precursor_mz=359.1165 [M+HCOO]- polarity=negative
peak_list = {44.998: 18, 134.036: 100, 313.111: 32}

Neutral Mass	314.1179
Formula	C16H15FN4O2
Fragments	313.111 C16H14FN4O2-, 134.036 C6H4N3O-
Smiles	O=C(CCn1ccn2nccc2c1=O)NCc1ccc(F)cc1
Name	N-[(4-fluorophenyl)methyl]-3-{4-oxo-4H,5H-pyrazolo[1,5-a]pyrazin-5-yl}propanamide
Instrument	Orbitrap ID-X, MSn scans merged into one pseudo-MS2
Collision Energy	stepped or merged NCE 15/20/40/60
